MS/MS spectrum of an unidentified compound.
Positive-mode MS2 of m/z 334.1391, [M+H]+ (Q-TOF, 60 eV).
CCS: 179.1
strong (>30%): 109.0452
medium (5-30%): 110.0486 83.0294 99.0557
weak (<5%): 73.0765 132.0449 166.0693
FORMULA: C17H20FN3OS
SMILES: O=C(NCCN1CCc2sccc2C1)NCc1ccc(F)cc1
